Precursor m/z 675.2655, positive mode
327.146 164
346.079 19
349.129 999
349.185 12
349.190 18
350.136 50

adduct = [2M+Na]+
neutral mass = 326.1379
formula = C17H18N4O3
instrument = Bruker timsTOF Pro 2
collision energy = 20 eV
ccs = 238.0
